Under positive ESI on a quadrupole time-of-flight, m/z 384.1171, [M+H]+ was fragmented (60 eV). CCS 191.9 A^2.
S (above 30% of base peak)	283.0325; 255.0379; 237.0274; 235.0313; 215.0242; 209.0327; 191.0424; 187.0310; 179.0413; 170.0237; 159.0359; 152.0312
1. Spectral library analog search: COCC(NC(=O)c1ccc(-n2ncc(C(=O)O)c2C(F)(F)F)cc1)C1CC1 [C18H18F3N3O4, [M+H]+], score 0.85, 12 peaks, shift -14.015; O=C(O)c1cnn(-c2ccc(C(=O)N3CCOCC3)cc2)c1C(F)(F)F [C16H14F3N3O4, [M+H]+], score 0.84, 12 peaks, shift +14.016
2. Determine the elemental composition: C17H16F3N3O4
3. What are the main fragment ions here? 283.0325 C12H6F3N2O3+, 255.0379 C11H6F3N2O2+, 209.0327 C10H4F3N2+
4. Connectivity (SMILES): O=C(NC1CCOCC1)c1ccc(-n2ncc(C(=O)O)c2C(F)(F)F)cc1
